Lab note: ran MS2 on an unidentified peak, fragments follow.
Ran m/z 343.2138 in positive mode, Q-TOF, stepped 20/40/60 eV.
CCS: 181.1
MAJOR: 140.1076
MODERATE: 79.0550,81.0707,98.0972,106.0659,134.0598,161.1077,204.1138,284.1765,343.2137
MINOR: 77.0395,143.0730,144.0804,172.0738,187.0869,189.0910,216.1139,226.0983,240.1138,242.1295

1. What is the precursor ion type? [M+H]+
2. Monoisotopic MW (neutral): 342.2056
3. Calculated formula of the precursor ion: C19H27N4O2+
4. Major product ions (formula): 204.1138 C11H14N3O+, 140.1076 C8H14NO+, 81.0707 C6H9+
5. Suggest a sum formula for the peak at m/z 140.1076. C8H14NO+
6. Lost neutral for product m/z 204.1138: C8H13NO
7. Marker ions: 77.0395 = phenyl
8. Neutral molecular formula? C19H26N4O2
9. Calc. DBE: 9
10. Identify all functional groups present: amide, aniline nitrogen, benzene ring
11. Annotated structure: CCc1noc(-c2ccc(C)c(NC3CCC(NC(C)=O)CC3)c2)n1
